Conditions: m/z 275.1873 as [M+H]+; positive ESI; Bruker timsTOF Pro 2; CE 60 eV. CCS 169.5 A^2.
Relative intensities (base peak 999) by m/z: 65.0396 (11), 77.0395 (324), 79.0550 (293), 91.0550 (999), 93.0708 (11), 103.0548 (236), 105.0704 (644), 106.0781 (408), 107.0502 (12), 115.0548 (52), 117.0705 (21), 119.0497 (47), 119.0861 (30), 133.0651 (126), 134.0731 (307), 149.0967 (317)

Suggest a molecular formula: C15H22N4O
Can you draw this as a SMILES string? COc1c(C)cc(CN(C)Cc2cn(C)nn2)cc1C
